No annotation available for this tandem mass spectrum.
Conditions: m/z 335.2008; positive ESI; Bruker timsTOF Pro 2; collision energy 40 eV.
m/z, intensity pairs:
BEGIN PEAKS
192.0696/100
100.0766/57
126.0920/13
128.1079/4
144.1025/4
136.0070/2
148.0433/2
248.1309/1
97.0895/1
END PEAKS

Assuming [M+H]+, what neutral mass results? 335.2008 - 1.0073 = 334.1935 Da.
Accurate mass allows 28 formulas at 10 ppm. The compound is C15H30N2O4S (+2.7 ppm, 2 rings plus double bonds).
Fragment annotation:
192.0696 C7H14NO3S+, loss of C8H17NO
128.1079 C7H14NO+, loss of C8H17NO3S
126.0920 C7H12NO+, loss of C8H19NO3S
100.0766 C5H10NO+, loss of C10H21NO3S; methylene-morpholinium
Solution: 2-tert-butyl-4-[3-(morpholin-4-yl)propanesulfonyl]morpholine (C15H30N2O4S), SMILES CC(C)(C)C1CN(S(=O)(=O)CCCN2CCOCC2)CCO1.
